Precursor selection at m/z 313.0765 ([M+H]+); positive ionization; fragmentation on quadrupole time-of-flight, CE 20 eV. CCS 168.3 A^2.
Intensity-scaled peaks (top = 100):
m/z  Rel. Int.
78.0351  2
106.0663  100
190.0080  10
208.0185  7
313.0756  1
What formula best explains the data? C15H12N4O2S
Structure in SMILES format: CC(OC(=O)c1csc(-c2cnccn2)n1)c1ccccn1
